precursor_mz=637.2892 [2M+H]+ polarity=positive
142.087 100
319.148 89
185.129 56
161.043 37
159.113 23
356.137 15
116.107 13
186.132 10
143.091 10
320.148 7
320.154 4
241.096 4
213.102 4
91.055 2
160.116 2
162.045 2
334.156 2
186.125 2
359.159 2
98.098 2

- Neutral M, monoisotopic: 318.1402
- Which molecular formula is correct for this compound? C17H22N2O2S
- Formula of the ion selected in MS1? C34H45N4O4S2+
- Major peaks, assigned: 185.129 C9H17N2O2+; 161.043 C10H9S+; 159.113 C7H15N2O2+; 142.087 C7H12NO2+; 116.107 C6H14NO+
- Structure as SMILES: CC(NC(=O)N1CCC(CO)CC1)c1csc2ccccc12
- Annotated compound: N-[1-(1-benzothiophen-3-yl)ethyl]-4-(hydroxymethyl)piperidine-1-carboxamide
- Which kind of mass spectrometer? Bruker timsTOF Pro 2
- Collision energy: 40 eV
- CCS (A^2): 245.0
